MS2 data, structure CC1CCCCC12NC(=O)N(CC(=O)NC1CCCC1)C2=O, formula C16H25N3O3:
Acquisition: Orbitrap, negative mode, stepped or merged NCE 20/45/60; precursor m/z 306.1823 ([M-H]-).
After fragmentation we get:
306.1809 <100> "C16H24N3O3-"
41.9979 <37> "CNO-"
181.0968 <7> "C9H13N2O2-"
141.1022 <6> "C7H13N2O-"
195.1123 <5> "C10H15N2O2-"
263.1745 <4> "C15H23N2O2-"
167.0812 <4> "C8H11N2O2-"
139.0865 <2> "C7H11N2O-"
